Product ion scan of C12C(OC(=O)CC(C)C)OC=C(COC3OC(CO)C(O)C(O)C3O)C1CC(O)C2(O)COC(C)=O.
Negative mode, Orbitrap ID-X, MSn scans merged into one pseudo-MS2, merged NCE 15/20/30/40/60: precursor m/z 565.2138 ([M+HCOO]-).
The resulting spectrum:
55.019:187 = C3H3O-,59.014:1000 = C2H3O2-,71.014:512 = C3H3O2-,85.029:139 = C4H5O2-,89.024:423 = C3H5O3-,101.024:104 = C4H5O3-,101.061:140 = C5H9O2-,113.024:96 = C5H5O3-,119.035:142 = C4H7O4-,161.046:130 = C6H9O5-,179.056:766 = C6H11O6-,281.123:120
